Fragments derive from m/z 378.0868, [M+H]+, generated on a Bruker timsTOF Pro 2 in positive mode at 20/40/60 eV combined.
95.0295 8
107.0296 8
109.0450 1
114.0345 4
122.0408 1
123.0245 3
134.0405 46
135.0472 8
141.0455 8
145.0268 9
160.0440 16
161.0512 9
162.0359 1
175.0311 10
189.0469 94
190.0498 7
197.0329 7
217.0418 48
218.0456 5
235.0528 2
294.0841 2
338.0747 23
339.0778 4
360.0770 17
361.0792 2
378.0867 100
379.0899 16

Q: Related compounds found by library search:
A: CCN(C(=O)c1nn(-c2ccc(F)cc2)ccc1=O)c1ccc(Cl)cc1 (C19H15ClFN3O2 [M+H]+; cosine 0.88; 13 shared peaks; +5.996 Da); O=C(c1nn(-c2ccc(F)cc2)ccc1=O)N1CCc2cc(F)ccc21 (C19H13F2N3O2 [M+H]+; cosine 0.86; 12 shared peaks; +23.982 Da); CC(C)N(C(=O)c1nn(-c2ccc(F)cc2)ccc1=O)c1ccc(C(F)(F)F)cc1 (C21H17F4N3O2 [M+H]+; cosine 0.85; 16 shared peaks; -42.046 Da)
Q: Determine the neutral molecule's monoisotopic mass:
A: 377.0787
Q: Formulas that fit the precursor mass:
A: C18H12ClN7O (+0.9 ppm), C18H11F4N3O2 (+2.1 ppm), C12H22ClF2N3O2S2 (-3.9 ppm), C13H12FN9O2S (-6.2 ppm), C11H18ClF6NO4 (-8.8 ppm); 146 CHNOPSFCl formulas within 10 ppm
Q: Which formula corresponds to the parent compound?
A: C18H11F4N3O2
Q: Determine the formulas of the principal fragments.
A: 360.0770 C18H10F4N3O+, 338.0747 C18H10F2N3O2+, 217.0418 C11H6FN2O2+, 161.0512 C9H6FN2+, 107.0296 C7H4F+
Q: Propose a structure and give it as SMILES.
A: O=C(Nc1ccccc1C(F)(F)F)c1nn(-c2ccc(F)cc2)ccc1=O
